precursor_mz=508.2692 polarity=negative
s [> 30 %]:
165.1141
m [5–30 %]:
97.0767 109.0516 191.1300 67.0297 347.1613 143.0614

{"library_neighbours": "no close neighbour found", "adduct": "[M+HCOO]-", "formula": "C25H33N7O2", "smiles": "CCCCNc1ncc(C(=O)NCc2ccc(-n3ccnc3)cc2)c(NC2CCC(O)CC2)n1", "instrument": "Orbitrap ID-X", "collision_energy": "NCE 60%"}
